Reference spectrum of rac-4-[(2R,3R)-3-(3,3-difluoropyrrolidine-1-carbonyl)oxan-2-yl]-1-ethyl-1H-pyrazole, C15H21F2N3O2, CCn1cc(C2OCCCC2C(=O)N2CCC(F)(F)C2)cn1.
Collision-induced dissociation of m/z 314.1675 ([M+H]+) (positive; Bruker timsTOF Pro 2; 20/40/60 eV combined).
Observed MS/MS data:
81.0450 4
86.0402 10
91.0356 2
94.0290 6
109.0765 11
114.0353 10
134.0417 40
135.0922 3
161.1079 3
179.0823 2
186.0844 3
207.1134 4
214.1154 7
314.1686 100
CCS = 172.4
